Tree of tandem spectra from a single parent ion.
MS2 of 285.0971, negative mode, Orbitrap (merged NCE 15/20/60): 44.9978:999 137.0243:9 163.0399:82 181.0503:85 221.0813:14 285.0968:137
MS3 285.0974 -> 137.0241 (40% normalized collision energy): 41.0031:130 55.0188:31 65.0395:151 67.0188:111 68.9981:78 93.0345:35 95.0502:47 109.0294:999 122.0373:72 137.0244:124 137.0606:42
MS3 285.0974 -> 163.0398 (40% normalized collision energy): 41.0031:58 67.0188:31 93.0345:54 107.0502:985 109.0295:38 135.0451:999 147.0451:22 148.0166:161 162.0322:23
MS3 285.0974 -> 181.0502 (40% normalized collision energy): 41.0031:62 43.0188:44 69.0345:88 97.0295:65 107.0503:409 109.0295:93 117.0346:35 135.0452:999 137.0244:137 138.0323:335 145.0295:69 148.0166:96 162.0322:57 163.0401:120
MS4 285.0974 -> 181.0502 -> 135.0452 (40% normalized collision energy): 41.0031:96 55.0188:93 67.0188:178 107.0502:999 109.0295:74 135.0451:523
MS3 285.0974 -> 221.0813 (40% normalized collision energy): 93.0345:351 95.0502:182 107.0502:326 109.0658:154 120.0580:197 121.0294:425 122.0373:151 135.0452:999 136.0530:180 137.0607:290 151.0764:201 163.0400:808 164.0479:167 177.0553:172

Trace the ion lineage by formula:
C13H17O7- -(C6H12O4)-> C7H5O3-
C13H17O7- -(C4H10O4)-> C9H7O3-
C13H17O7- -(C4H8O3)-> C9H9O4- -(CH2O2)-> C8H7O2-
C13H17O7- -(CH4O3)-> C12H13O4-
Q: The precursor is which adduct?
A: [M+HCOO]-
Q: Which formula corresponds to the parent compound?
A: C12H16O5
Q: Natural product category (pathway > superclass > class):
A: Terpenoids > Meroterpenoids > Miscellaneous meroterpenoids
Q: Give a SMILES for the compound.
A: CC(C)(O)C1OC1C1=CC(=O)C2(C)OC2C1O
Q: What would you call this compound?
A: Acremine I
Q: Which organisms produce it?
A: Acremonium byssoides
